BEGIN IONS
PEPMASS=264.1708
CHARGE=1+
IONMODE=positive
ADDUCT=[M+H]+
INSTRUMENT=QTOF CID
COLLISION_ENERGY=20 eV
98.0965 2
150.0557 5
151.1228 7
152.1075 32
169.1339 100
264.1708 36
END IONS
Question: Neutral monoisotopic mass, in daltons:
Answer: 263.1634
Question: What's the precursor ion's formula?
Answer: C14H22N3O2+
Question: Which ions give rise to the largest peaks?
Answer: 169.1339 C9H17N2O+, 152.1075 C9H14NO+, 151.1228 C9H15N2+, 150.0557 C8H8NO2+
Question: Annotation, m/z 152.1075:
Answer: C9H14NO+
Question: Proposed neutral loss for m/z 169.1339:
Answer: C5H5NO
Question: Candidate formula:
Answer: C14H21N3O2
Question: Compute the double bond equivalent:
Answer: 6
Question: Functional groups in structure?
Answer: amide; primary amine; pyridine; piperidine
Question: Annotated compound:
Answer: 1-{3-[2-(aminomethyl)piperidin-1-yl]-3-oxopropyl}-1,2-dihydropyridin-2-one
Question: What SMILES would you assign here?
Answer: NCC1CCCCN1C(=O)CCn1ccccc1=O
